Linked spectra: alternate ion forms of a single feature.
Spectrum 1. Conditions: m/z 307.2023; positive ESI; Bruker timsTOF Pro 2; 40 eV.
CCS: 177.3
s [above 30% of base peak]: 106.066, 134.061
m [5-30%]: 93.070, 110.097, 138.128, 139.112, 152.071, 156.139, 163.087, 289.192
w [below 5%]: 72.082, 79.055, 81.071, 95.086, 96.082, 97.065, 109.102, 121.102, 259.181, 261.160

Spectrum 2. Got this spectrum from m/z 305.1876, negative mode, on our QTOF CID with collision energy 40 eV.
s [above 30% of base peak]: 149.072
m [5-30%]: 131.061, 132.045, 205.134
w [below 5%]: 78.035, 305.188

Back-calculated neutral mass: 306.1950 from 307.2023 as [M+H]+, 306.1949 from 305.1876 as [M-H]-.
{"formula": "C17H26N2O3", "fragments": "from the [M-H]- precursor, 205.134 C12H17N2O-; 149.072 C8H9N2O-; 132.045 C8H6NO-; 131.061 C8H7N2-", "smiles": "CC(C)(CNC(=O)CCc1ccncc1)C1(O)CCCOC1"}
